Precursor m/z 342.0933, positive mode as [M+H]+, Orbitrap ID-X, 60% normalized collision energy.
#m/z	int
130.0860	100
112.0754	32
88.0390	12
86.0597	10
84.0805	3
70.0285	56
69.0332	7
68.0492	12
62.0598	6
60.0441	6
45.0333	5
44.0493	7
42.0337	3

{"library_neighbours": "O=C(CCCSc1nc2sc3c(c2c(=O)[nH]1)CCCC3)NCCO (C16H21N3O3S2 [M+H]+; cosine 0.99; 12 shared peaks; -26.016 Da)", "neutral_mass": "341.0868", "formula": "C14H19N3O3S2", "fragments": "130.0860 C6H12NO2+, 112.0754 C6H10NO+, 88.0390 C3H6NO2+, 70.0285 C3H4NO+, 68.0492 C4H6N+", "groups": "amide; alcohol; thioether; thiophene; pyrimidine", "smiles": "Cc1sc2nc(SCCCC(=O)NCCO)[nH]c(=O)c2c1C"}
